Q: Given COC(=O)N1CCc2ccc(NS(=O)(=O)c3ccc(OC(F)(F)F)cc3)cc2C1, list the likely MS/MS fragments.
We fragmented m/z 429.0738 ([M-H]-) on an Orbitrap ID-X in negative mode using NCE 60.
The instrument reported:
"84.9900","100" = CF3O-; "205.0974","58" = C11H13N2O2-; "204.0895","12"
"296.1160","10"; "429.0736","7" = C18H16F3N2O5S-; "224.9830","4"
"68.9952","4" = CF3-; "177.0163","4"; "111.0245","4" = C9H3-
"342.0417","3" = C15H11F3NO3S-; "369.0511","3" = C16H12F3N2O3S-; "108.0211","3"
"365.1125","3"; "192.0813","2"; "279.1116","2"
